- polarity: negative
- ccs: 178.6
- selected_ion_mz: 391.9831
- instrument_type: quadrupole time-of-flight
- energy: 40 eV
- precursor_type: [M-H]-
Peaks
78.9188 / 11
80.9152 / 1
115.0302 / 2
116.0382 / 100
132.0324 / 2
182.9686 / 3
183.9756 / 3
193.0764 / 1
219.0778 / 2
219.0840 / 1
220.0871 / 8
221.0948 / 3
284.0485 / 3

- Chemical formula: C14H12BrN5O2S
- Elucidated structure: Cc1cc(NS(=O)(=O)c2cccc(-n3cnnn3)c2)ccc1Br
